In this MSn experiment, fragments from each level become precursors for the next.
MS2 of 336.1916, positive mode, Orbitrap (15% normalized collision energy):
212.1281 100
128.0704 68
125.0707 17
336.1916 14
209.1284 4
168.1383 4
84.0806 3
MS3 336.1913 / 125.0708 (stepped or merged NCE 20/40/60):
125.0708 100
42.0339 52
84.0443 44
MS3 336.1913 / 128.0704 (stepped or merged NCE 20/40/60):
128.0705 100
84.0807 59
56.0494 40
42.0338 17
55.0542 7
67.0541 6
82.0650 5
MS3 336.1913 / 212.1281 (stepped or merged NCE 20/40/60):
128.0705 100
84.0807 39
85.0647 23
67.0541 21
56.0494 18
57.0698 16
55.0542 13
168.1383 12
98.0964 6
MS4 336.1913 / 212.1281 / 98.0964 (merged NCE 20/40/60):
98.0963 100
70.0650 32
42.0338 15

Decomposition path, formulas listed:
C17H26N3O4+, minus C11H17NO3 gives C6H9N2O+
C17H26N3O4+, minus C11H16N2O2 gives C6H10NO2+
C17H26N3O4+, minus C6H8N2O gives C11H18NO3+, minus C5H6O3 gives C6H12N+
ADDUCT	[M+H]+
FORMULA	C17H25N3O4
SMILES	Cc1cc(OC2CCCN(C(=O)OC3CCOCC3)C2)nc(C)n1
